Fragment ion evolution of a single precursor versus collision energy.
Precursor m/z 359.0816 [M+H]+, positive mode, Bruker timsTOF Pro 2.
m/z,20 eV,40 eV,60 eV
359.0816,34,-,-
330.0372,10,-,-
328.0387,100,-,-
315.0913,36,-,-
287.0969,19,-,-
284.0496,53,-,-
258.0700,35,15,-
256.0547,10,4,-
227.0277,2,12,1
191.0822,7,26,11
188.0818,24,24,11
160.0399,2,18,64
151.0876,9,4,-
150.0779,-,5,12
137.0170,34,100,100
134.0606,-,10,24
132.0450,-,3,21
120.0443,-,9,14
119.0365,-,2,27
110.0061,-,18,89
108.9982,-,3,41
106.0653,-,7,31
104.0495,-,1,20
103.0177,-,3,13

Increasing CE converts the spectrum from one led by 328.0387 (C15H10N3O4S+) to one led by 137.0170 (C6H5N2S+).
1. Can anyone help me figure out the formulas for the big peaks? 328.0387 C15H10N3O4S+; 315.0913 C15H15N4O2S+; 284.0496 C14H10N3O2S+; 258.0700 C13H12N3OS+; 256.0547 C13H10N3OS+; 191.0822 C10H11N2O2+; 160.0399 C9H6NO2+; 137.0170 C6H5N2S+
2. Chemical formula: C16H14N4O4S
3. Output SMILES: CNC(=O)c1ccc(NC(=O)Cn2c(-c3cccs3)noc2=O)cc1
